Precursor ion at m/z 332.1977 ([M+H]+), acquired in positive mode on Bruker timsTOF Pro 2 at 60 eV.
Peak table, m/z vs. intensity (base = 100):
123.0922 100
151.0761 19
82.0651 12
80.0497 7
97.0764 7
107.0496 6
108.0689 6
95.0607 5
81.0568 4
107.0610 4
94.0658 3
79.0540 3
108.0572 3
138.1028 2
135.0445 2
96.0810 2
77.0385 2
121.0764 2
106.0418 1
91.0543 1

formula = C18H25N3O3
smiles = COc1ccc(CCC(=O)NC(C)c2cnn(C)c2C)cc1OC
